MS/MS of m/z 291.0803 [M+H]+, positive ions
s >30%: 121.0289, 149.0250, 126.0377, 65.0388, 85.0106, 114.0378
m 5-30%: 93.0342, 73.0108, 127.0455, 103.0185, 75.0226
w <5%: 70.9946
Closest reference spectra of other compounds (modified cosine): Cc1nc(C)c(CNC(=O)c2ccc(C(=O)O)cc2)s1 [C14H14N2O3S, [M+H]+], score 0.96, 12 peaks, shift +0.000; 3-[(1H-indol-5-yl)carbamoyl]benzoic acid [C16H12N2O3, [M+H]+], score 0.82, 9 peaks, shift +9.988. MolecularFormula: C14H14N2O3S. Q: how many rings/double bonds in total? 9. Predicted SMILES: Cc1nc(C)c(CNC(=O)c2cccc(C(=O)O)c2)s1. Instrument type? Bruker timsTOF Pro 2. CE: 60 eV. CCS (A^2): 172.9.
